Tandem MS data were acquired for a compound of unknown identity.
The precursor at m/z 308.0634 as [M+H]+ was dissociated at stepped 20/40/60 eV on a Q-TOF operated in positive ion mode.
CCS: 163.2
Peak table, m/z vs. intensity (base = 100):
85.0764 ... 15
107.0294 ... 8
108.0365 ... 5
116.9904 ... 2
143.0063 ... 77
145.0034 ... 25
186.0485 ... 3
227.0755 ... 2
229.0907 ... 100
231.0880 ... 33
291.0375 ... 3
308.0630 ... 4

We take [M+H]+, so the intact neutral weighs 308.0634 - 1.0073 = 307.0561 Da.
65 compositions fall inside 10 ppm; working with C11H15ClFN3O2S (+1.2 ppm; RDBE 5).
Reading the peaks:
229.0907 C11H15ClFN2+, loss of HNO2S
143.0063 C7H5ClF+, loss of C4H11N3O2S
108.0365 C7H5F+, loss of C4H11ClN3O2S
107.0294 C7H4F+, loss of C4H12ClN3O2S
85.0764 C4H9N2+, loss of C7H7ClFNO2S
Give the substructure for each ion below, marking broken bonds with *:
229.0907 *N1CCN(Cc2cc(F)ccc2Cl)CC1
143.0063 *Cc1cc(F)ccc1Cl
108.0365 *Cc1cc(F)ccc1*
107.0294 *Cc1cc(F)ccc1*
Answer: C11H15ClFN3O2S, NS(=O)(=O)N1CCN(Cc2cc(F)ccc2Cl)CC1
